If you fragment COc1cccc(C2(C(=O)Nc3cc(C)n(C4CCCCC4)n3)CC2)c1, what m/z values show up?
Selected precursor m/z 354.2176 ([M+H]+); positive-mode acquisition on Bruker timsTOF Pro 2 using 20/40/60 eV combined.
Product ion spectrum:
over 30%: 354.2186, 147.0808 | 5 to 30%: 272.1396, 254.1292, 227.1179, 132.0572, 117.0700, 115.0544, 91.0543 | up to 5%: 336.2070, 239.1049, 211.0995, 124.0872, 119.0856, 107.0493, 98.0712
Ion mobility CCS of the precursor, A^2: 196.5
